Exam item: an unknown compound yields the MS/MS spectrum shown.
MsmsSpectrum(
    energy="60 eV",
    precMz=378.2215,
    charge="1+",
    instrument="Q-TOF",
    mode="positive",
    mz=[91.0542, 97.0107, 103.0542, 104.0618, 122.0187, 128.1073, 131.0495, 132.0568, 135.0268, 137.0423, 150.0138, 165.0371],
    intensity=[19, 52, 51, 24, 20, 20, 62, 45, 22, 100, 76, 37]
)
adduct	[M+H]+
neutral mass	377.2137
formula	C20H31N3O2S
rdbe	7
smiles	CCN1CCOC(CN2CCN(C(=O)C3CC3c3sccc3C)CC2)C1
